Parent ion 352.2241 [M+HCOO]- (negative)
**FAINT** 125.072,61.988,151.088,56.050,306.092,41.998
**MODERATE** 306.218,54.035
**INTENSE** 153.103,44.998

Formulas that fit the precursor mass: C17H29N3O2 (-0.3 ppm), C14H30FN3O3 (-4.0 ppm), C10H26FN9O (+4.8 ppm); 5 CHNOPSFCl formulas within 5 ppm. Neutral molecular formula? C17H29N3O2. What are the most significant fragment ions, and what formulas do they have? 306.218 C17H28N3O2-; 153.103 C8H13N2O-; 54.035 C3H4N-. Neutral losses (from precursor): CH2O2 (formic acid from the adduct) to 306.218. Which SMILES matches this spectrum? CC(NC(=O)N1CCCC1C(=O)NC1CC1)C1CCCCC1. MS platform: Orbitrap ID-X, MSn scans merged into one pseudo-MS2. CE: stepped or merged NCE 15/20/40/60.
